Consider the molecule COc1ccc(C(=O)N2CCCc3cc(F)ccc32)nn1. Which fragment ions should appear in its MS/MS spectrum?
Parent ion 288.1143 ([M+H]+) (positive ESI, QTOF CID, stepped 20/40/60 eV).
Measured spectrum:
#M/Z	RelativeIntensity	annotation
81.0456	0.15
82.0297	0.09
83.0252	0.05
94.0167	0.05	C4H2N2O+
109.0403	0.45
137.0353	1.00	C6H5N2O2+
150.0721	0.09	C9H9FN+
288.1151	0.86	C15H15FN3O2+
CCS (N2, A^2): 162.9
